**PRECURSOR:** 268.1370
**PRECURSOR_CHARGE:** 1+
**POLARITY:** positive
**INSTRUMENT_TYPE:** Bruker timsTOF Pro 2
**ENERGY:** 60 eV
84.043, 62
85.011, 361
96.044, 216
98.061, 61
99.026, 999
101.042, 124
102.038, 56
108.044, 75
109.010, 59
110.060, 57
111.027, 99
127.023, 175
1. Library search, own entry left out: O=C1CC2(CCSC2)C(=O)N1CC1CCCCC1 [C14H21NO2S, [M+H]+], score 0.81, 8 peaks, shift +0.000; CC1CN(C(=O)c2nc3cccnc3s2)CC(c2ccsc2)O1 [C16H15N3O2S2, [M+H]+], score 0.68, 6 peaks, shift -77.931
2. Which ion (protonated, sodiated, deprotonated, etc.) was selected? [M+H]+
3. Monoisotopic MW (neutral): 267.1293
4. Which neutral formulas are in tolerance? C14H21NO2S (+1.6 ppm), C11H22FNO3S (-2.7 ppm), C9H16F3N5O (-3.6 ppm), C11H20ClF2N3 (-6.2 ppm); 11 CHNOPSFCl formulas within 10 ppm
5. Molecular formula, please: C14H21NO2S
6. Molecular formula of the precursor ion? C14H22NO2S+
7. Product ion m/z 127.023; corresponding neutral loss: C8H15NO
8. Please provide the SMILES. C1(=O)N(CCC2CCCC2)C(=O)CC12CCSC2
